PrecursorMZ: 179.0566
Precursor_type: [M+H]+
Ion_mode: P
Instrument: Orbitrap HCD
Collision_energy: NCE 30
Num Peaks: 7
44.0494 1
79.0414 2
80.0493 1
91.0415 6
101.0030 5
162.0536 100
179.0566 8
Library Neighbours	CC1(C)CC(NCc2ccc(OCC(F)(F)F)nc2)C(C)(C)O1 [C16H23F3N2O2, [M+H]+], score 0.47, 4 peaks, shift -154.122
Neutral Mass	178.0491
Formula	C7H6N4O2
Fragments	162.0536 C7H6N4O+
Name	Tirapazamine
Smiles	Nc1n[n+]([O-])c2ccccc2[n+]1[O-]
